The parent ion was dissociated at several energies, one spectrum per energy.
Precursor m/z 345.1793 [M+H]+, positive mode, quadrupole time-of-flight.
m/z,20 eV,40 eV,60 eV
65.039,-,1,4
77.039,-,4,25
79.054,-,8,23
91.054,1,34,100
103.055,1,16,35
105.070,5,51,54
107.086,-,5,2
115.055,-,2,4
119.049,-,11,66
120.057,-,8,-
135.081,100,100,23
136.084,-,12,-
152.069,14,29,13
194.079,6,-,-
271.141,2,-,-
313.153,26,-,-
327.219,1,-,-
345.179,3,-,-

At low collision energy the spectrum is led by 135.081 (C9H11O+); at high energy, 91.054 (C7H7+) takes over.
Determine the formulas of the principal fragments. 313.153 C16H20F3N2O+, 152.069 C6H9F3N+, 135.081 C9H11O+, 119.049 C8H7O+, 105.070 C8H9+, 103.055 C8H7+, 91.054 C7H7+, 79.054 C6H7+. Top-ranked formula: C17H23F3N2O2. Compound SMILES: COCc1ccc(CNC2CCC(C(F)(F)F)N(C(C)=O)C2)cc1.
